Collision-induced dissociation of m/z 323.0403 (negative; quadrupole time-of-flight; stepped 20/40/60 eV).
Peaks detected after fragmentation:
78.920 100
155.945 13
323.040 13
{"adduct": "[M-H]-", "neutral_mass": "324.0473", "formula": "C14H17BrN2O2", "fragments": "155.945 C5H3BrN-, 78.920 Br-", "smiles": "C=C(C)C1OCCC1CNC(=O)c1ccncc1Br"}
